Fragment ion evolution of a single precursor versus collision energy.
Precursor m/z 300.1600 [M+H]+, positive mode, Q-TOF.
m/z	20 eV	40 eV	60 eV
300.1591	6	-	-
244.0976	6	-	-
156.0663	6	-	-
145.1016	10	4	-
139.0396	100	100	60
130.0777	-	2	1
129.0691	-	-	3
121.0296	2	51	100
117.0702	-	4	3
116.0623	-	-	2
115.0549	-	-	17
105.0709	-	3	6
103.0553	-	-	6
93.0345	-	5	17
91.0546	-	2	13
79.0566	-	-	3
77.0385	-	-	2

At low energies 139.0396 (C7H7O3+) dominates the spectrum; 121.0296 (C7H5O2+) does so at high energies.
Deduce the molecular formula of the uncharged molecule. C18H21NO3
Give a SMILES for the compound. N(C(=O)c1cc(CO)c(C)o1)C1(c2ccccc2)CC1(C)C
